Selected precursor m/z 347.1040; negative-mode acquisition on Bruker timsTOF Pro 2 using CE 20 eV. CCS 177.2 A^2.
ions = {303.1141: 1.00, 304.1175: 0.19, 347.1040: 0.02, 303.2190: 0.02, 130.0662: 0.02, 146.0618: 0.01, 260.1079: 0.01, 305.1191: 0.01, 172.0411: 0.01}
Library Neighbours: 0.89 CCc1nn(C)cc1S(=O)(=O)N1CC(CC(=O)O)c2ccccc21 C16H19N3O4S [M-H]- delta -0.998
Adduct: [M-H]-
Neutral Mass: 348.1110
Formula: C20H16N2O4
Groups: carboxylic acid; amide; benzene ring; indole; furan
Smiles: O=C(Cc1c[nH]c2ccccc12)NCc1c(C(=O)O)oc2ccccc12
